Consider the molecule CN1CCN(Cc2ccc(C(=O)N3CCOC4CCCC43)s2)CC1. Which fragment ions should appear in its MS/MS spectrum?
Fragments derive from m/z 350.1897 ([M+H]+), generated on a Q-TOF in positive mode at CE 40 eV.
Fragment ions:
strong (>30%): 97.0113 [C5H5S+]
medium (5-30%): 126.0923 [C7H12NO+] 166.0324 [C8H8NOS+] 222.0955 [C12H16NOS+] 250.0899 [C13H16NO2S+]
weak (<5%): 125.0060 [C6H5OS+]
CCS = 193.5
